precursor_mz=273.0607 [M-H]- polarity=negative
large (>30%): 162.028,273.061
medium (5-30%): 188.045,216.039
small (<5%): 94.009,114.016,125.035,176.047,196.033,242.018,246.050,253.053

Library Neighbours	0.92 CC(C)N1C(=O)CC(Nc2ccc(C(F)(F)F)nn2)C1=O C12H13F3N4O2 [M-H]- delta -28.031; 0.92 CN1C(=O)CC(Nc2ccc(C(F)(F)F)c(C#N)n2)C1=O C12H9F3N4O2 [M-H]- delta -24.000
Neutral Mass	274.0678
Candidate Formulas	C10H9F3N4O2 (+0.8 ppm), C8H20ClN2O2PS (+3.0 ppm), C9H14ClF3N2O2 (-5.9 ppm), C13H16F2S2 (+6.7 ppm); 39 CHNOPSFCl formulas within 10 ppm
Formula	C10H9F3N4O2
Precursor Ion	C10H8F3N4O2-
Smiles	CN1C(=O)CC(Nc2ccc(C(F)(F)F)nn2)C1=O
Instrument	Bruker timsTOF Pro 2
Collision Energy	20 eV
Ccs	165.9
